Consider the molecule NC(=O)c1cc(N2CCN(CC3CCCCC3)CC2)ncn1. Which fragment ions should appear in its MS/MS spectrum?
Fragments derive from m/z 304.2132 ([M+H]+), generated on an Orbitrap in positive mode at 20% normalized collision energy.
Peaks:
over 30%: 165.0771 [C7H9N4O+], 304.2130 [C16H26N5O+]
up to 5%: 140.1433 [C9H18N+], 193.1085 [C9H13N4O+]
